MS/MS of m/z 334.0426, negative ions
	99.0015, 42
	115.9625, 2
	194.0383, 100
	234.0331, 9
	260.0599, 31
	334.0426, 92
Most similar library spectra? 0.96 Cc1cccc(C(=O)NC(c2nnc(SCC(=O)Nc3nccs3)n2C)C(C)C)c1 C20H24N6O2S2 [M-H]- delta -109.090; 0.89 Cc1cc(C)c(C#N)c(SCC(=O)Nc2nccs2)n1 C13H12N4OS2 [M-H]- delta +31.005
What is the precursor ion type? [M-H]-
Molecular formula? C13H13N5O2S2
Proper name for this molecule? 2-{[4-ethyl-5-(furan-2-yl)-4H-1,2,4-triazol-3-yl]sulfanyl}-N-(1,3-thiazol-2-yl)acetamide
Inferred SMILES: CCn1c(SCC(=O)Nc2nccs2)nnc1-c1ccco1
Instrument: Orbitrap ID-X
Which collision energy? NCE 20%
